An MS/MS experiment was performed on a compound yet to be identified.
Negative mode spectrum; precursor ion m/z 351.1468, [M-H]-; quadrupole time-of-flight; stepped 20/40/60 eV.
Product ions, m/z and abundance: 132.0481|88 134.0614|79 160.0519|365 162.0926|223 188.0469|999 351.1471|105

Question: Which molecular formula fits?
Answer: C19H20N4O3
Question: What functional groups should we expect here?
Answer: amide; phenol; benzene ring; pyrazole; pyrimidine
Question: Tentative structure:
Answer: N1(C(=O)Cc2c(C)[nH]c3ccnn3c2=O)CCC(C)c2cccc(O)c21
